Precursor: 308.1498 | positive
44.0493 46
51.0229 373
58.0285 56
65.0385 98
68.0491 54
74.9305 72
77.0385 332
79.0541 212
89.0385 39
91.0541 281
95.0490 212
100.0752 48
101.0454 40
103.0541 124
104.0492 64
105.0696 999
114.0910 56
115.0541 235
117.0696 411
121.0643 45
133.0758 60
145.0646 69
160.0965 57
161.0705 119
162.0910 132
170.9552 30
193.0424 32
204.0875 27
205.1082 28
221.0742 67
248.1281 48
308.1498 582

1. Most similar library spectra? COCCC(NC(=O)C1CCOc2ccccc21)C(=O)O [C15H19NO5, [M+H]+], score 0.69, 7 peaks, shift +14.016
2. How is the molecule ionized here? [M+H]+
3. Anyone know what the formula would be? C17H17N5O
4. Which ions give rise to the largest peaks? 105.0696 C8H9+; 91.0541 C7H7+; 77.0385 C6H5+
5. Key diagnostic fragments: 91.0541 = benzyl/tropylium; 77.0385 = phenyl
6. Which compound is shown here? N-(1-phenylethyl)-2-(5-phenyl-2H-tetraazol-2-yl)acetamide
7. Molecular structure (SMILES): CC(NC(=O)Cn1nnc(-c2ccccc2)n1)c1ccccc1
8. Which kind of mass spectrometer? Orbitrap ID-X, MSn scans merged into one pseudo-MS2
9. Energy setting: merged NCE 20/30/40/60
